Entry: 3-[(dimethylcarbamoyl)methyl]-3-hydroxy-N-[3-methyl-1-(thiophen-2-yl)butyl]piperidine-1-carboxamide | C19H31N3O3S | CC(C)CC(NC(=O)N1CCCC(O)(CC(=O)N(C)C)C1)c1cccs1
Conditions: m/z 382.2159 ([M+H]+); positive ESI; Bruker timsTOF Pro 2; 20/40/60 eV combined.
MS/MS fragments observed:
mz_array = [96.081, 97.011, 99.007, 153.074, 169.134, 187.145, 213.124, 230.151];
intensity_array = [393, 1000, 53, 130, 259, 699, 191, 389];
assignment = ["C6H10N+", "C5H5S+", "", "C9H13S+", "C9H17N2O+", "C9H19N2O2+", "C10H17N2O3+", "C10H20N3O3+"]
